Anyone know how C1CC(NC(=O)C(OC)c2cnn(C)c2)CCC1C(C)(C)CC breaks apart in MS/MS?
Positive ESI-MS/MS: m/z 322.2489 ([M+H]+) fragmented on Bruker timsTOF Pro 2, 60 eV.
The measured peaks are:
strong (>30%): 83.0610 [C4H7N2+] 95.0611 [C5H7N2+] 110.0719 [C5H8N3+] 111.0564 [C5H7N2O+]
medium (5-30%): 81.0701 [C6H9+] 93.0449 [C5H5N2+] 95.0862 [C7H11+] 109.0402 [C5H5N2O+] 125.0721 [C6H9N2O+]
weak (<5%): 70.0291 [C3H4NO+] 79.0548 [C6H7+] 109.0767 [C6H9N2+] 109.1016 [C8H13+] 121.0400 [C6H5N2O+] 123.0562 [C6H7N2O+] 196.1095 [C9H14N3O2+]
Collision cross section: 196.4
